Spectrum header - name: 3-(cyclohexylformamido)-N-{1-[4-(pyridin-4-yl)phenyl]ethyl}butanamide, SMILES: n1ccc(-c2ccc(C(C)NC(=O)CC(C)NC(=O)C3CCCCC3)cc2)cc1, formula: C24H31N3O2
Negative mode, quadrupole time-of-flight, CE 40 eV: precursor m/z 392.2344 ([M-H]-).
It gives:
**big peaks (>30%)** 224.0956 [C14H12N2O-] 239.1190 [C15H15N2O-] 126.0929 [C7H12NO-]
**mid-size peaks (5-30%)** 168.0818 [C12H10N-] 154.0642 [C11H8N-] 196.0741 152.1098 [C9H14NO-] 265.1344 [C17H17N2O-] 168.0776 84.0462 [C4H6NO-] 223.0869 [C14H11N2O-]
Collision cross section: 207.3
